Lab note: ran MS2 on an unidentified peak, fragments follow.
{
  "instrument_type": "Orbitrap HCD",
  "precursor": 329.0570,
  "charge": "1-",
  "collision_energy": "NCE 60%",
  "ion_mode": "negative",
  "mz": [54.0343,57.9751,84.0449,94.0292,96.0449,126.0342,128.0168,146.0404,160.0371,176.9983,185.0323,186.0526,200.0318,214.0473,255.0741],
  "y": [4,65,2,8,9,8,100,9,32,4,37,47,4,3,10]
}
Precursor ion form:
[M-H]-
MolecularFormula:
C14H13F3N2O2S
Enter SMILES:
c1ccc(C(F)(F)F)cc1NC(=O)CSc1nc(C)c(C)o1
